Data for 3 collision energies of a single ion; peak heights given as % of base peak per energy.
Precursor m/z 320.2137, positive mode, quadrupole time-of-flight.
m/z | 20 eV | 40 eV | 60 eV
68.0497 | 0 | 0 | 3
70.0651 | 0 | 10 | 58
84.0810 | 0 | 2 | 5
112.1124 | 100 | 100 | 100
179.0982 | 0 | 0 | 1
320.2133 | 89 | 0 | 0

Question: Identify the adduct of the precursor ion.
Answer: [M+H]+
Question: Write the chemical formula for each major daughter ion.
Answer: 112.1124 C7H14N+; 70.0651 C4H8N+
Question: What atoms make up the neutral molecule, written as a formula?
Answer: C18H26FN3O
Question: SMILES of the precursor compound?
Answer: c1(N2CCCC2)cc(F)cc(NC(=O)C2CCCN2CCC)c1
